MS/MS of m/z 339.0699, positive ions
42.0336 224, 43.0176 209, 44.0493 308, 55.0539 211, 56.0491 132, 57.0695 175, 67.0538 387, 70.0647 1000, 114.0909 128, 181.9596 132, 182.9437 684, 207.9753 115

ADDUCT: [M+H]+
FORMULA: C15H19BrN2O2
SMILES: O=C(NC1CN(C2CCOCC2)C1)c1cccc(Br)c1
INSTRUMENT: Orbitrap ID-X
COLLISION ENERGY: NCE 60%
